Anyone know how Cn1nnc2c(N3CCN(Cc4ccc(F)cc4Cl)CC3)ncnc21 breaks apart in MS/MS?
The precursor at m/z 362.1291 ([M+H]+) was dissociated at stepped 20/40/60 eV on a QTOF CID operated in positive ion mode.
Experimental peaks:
362.1300 36
218.1155 4
177.0884 18
143.0062 100
134.0592 7
107.0296 6
Collision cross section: 185.1
